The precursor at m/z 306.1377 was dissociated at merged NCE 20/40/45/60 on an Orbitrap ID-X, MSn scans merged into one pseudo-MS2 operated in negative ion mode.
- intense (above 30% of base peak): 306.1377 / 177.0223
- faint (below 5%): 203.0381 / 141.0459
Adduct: [M-H]-
Formula: C16H22ClN3O
Fragments: 203.0381 C11H8ClN2-, 177.0223 C9H6ClN2-
Name: Cletoquine
Smiles: CC(CCCNCCO)Nc1ccnc2cc(Cl)ccc12
